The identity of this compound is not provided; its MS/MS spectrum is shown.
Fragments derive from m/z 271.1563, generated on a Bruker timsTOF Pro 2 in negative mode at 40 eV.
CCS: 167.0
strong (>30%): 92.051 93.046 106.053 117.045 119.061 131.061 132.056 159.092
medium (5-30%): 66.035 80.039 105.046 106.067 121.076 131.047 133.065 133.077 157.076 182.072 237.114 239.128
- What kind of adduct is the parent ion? [M-H]-
- Elemental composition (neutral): C15H20N4O
- Please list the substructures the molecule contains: methoxy, tertiary amine, pyridine, pyrrolidine, imidazole
- Connectivity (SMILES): C1(OC)CC(c2ncc[nH]2)N(Cc2cncc(C)c2)C1
